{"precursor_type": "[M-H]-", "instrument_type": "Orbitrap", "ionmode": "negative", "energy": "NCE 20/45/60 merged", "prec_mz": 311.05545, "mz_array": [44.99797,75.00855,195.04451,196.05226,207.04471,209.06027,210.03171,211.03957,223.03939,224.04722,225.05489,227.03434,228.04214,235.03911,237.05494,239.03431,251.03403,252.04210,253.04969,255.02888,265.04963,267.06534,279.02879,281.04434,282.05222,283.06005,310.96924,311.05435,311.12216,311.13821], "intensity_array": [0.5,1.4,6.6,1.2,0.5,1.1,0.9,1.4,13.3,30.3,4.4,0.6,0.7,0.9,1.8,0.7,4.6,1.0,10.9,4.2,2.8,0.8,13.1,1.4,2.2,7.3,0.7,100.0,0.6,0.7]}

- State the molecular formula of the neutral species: C17H12O6
- Any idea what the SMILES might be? COC(=O)c1c(O)cc2c(c1C)C(=O)c1c(O)cccc1C2=O
- Putative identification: aloesaponarin I
- What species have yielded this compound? Aloe debrana, Aloe trichosantha and 28 more
